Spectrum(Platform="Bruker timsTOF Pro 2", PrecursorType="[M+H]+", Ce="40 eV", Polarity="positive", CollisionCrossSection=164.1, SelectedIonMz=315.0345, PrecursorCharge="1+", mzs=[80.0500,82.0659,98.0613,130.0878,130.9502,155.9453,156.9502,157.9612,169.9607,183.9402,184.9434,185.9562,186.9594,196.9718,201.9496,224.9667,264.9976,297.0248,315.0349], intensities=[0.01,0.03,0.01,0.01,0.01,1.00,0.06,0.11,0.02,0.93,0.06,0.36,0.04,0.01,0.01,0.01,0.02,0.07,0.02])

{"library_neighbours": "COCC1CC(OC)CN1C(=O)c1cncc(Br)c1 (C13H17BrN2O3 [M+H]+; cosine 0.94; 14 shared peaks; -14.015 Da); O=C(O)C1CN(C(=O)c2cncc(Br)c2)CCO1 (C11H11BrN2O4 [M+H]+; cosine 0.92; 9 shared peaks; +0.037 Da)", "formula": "C12H15BrN2O3", "smiles": "COC1CC(CO)N(C(=O)c2cncc(Br)c2)C1"}
